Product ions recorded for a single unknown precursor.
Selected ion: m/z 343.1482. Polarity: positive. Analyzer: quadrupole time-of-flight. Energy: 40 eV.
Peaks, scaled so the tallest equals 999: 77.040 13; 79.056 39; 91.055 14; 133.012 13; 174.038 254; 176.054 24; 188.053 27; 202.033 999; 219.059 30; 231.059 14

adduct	[M+H]+
formula	C19H22N2O2S
smiles	c1cc(C(=O)N2CCC(O)CC23CCC3)ccc1-c1csc(C)n1
